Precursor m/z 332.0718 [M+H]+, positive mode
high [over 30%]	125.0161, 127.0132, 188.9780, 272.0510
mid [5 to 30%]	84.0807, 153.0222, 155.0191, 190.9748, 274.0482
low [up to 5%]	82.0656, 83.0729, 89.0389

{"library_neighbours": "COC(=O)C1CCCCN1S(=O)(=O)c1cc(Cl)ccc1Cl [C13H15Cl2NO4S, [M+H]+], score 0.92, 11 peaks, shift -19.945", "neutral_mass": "331.0645", "candidate_formulas": "C14H18ClNO4S (+0.1 ppm), C15H13F4NOS (-2.6 ppm), C14H16Cl2FN3O (-2.8 ppm), C14H19Cl2N3S (-9.5 ppm); 78 CHNOPSFCl formulas within 10 ppm", "formula": "C14H18ClNO4S", "neutral_losses": "C2H4O2 (acetic acid) to 272.0510", "smiles": "Cc1ccc(Cl)c(S(=O)(=O)N2CCCCC2CC(=O)O)c1", "instrument": "Bruker timsTOF Pro 2", "collision_energy": "40 eV", "ccs": "164.4"}
